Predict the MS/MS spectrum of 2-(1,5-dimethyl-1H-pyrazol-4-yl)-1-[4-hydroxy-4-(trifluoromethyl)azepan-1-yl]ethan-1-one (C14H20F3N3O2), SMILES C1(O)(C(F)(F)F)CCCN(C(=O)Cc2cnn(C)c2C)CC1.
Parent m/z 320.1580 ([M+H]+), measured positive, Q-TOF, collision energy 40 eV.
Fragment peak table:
- 109.0768; 100
- 137.0719; 11
- 146.0784; 3 (C7H10F2N+)
- 166.0847; 11 (C7H11F3N+)
- 184.0954; 23 (C7H13F3NO+)
- 320.1590; 12 (C14H21F3N3O2+)
